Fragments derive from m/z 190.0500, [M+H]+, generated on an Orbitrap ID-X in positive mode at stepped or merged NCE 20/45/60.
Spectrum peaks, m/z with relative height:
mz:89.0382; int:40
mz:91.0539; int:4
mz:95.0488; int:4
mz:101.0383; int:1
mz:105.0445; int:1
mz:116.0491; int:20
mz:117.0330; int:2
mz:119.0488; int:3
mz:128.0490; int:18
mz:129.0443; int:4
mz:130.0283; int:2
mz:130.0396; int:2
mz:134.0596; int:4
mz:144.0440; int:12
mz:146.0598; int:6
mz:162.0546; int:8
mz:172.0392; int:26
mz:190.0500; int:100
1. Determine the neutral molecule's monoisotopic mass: 189.0426
2. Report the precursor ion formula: C10H8NO3+
3. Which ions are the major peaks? 172.0392 C10H6NO2+, 162.0546 C9H8NO2+, 144.0440 C9H6NO+, 128.0490 C9H6N+, 116.0491 C8H6N+
4. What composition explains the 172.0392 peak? C10H6NO2+
5. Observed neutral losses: H2O (water) to 172.0392, CO (carbon monoxide) to 162.0546, CH2O2 (formic acid (or H2O + CO)) to 144.0440
6. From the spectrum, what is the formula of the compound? C10H7NO3
7. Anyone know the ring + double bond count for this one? 8
8. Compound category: Organoheterocyclic compounds > Isoquinolines and derivatives
9. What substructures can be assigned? carboxylic acid; benzene ring; pyridine
10. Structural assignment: O=C(O)c1c[nH]c(=O)c2ccccc12
